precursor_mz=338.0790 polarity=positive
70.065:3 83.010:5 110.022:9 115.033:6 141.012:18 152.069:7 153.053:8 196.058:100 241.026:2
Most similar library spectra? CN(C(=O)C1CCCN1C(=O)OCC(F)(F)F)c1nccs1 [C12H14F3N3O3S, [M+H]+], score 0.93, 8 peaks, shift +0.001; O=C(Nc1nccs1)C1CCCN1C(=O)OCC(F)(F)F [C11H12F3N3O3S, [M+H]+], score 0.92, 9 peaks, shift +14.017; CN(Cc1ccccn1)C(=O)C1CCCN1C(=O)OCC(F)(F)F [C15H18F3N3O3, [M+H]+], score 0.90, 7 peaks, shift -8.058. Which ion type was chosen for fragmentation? [M+H]+. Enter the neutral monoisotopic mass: 337.0708. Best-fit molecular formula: C12H14F3N3O3S. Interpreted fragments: 196.058 C7H9F3NO2+, 152.069 C6H9F3N+, 141.012 C5H5N2OS+, 115.033 C4H7N2S+, 110.022 C3H3F3N+. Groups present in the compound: amide, carbamate, pyrrolidine, thiazole, trifluoromethyl. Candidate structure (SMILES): Cc1csc(NC(=O)C2CCCN2C(=O)OCC(F)(F)F)n1. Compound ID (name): 2,2,2-trifluoroethyl 2-[(4-methyl-1,3-thiazol-2-yl)carbamoyl]pyrrolidine-1-carboxylate. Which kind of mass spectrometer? Bruker timsTOF Pro 2. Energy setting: 40 eV. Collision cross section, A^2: 169.3.
